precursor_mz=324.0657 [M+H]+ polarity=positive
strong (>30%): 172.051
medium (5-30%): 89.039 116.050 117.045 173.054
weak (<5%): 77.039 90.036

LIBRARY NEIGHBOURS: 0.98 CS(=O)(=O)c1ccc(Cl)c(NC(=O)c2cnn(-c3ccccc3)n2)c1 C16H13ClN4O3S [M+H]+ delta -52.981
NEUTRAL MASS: 323.0574
FORMULA: C16H10ClN5O
FRAGMENTS: 172.051 C9H6N3O+; 117.045 C7H5N2+; 77.039 C6H5+
RDBE: 14
SMILES: N#Cc1ccc(NC(=O)c2cnn(-c3ccccc3)n2)cc1Cl
INSTRUMENT: Bruker timsTOF Pro 2
COLLISION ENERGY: stepped 20/40/60 eV
CCS: 182.8
